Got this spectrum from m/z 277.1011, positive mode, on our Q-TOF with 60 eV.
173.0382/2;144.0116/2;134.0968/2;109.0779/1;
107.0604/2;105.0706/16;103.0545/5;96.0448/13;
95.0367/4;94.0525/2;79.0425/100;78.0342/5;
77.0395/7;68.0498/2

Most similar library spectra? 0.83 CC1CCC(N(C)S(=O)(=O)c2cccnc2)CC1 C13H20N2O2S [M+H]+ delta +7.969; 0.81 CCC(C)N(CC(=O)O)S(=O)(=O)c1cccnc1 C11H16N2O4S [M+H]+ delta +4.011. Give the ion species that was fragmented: [M+H]+. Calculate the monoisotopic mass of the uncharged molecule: 276.0932. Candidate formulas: C14H16N2O2S (+2.1 ppm), C11H14F2N2O4 (+6.0 ppm), C9H16F4N2OS (+6.8 ppm); 35 CHNOPSFCl formulas within 10 ppm. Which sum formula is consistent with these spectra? C14H16N2O2S. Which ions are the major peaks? 105.0706 C8H9+, 103.0545 C8H7+, 79.0425 C5H5N+, 78.0342 C5H4N+, 77.0395 C6H5+. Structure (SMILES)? CC(c1ccccc1)N(C)S(=O)(=O)c1cccnc1.
